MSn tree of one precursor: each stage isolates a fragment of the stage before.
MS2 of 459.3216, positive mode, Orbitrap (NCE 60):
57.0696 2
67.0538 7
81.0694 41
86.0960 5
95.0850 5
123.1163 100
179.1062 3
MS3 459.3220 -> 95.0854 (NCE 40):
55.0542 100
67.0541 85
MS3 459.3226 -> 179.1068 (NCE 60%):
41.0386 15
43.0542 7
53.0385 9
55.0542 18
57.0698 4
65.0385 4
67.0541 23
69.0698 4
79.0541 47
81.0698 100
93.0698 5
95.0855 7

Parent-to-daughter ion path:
C27H43N2O4+ -(C20H32N2O4)-> C7H11+
C27H43N2O4+ -(C16H28N2O2)-> C11H15O2+
Adduct	[M+H]+
Formula	C27H42N2O4
Class	Monoterpenoids
Smiles	CC12CCC(C(=O)NCCCCCNC(=O)C34CCC(C)(C(=O)C3)C4(C)C)(CC1=O)C2(C)C
